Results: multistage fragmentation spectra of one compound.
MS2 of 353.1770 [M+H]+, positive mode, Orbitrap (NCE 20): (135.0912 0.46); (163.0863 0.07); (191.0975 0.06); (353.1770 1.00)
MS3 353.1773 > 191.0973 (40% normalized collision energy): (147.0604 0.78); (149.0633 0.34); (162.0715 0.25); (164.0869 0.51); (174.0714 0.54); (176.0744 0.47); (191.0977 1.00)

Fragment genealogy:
C20H22FN4O+ -(C9H10N2O)-> C11H12FN2+
Neutral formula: C20H21FN4O. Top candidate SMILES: Cc1ccc(F)cc1C1(c2noc(C3CCc4cnn(C)c4C3)n2)CC1.
